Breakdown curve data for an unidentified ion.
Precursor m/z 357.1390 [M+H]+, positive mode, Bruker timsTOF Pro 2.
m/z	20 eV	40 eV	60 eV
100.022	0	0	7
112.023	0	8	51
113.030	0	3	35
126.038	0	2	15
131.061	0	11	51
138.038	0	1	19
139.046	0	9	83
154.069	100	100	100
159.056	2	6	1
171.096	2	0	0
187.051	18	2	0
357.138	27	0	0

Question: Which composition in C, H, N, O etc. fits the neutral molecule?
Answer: C18H20N4O2S
Question: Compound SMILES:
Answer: CCC(C)(NC(=O)Cn1c(=O)cnc2ccccc21)c1nc(C)cs1
Question: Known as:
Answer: N-[2-(4-methyl-1,3-thiazol-2-yl)butan-2-yl]-2-(2-oxo-1,2-dihydroquinoxalin-1-yl)acetamide
